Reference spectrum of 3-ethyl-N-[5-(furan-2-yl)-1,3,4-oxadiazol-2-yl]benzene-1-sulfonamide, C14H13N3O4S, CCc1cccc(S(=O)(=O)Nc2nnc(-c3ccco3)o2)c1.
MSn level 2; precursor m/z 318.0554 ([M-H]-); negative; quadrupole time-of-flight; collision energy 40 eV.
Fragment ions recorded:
209.039/999
169.033/578
105.071/179
149.023/127
194.016/80
103.968/58
145.077/45
121.066/43
79.018/42
